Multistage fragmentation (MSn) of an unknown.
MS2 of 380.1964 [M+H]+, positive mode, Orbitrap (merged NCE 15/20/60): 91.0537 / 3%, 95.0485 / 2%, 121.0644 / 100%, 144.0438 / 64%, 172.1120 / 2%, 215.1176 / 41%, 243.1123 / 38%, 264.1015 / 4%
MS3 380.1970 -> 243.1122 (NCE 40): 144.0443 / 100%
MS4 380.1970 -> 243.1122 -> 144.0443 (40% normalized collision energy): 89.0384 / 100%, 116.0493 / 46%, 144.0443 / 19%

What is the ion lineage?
C22H26N3O3+ -(C8H11NO)-> C14H15N2O2+ -(C5H9NO)-> C9H6NO+
Q: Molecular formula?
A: C22H25N3O3
Q: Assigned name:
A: EiM08-08769
Q: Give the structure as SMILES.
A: COc1ccc(CNC(=O)C(NC(=O)c2cc3ccccc3[nH]2)C(C)C)cc1
